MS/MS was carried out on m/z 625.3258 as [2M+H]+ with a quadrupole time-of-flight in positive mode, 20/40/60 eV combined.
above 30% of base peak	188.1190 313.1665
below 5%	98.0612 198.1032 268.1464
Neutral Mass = 312.1586
Formula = C17H20N4O2
Fragments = 313.1665 C17H21N4O2+, 268.1464 C16H18N3O+, 188.1190 C11H14N3+, 98.0612 C5H8NO+
Smiles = Cc1ccc(-n2nc(NC(=O)C3CCCC(=O)N3)cc2C)cc1
